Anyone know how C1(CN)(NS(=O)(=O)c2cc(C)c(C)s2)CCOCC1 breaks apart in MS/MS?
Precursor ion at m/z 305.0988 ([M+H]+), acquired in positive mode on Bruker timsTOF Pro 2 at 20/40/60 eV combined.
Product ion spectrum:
mz | rel_int % | annotation
77.039 | 6 | C6H5+
79.055 | 9 | C6H7+
84.082 | 3 | C5H10N+
96.081 | 5 | C6H10N+
97.066 | 86 | C6H9O+
114.092 | 100 | C6H12NO+
305.100 | 7 | C12H21N2O3S2+
Collision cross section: 172.3
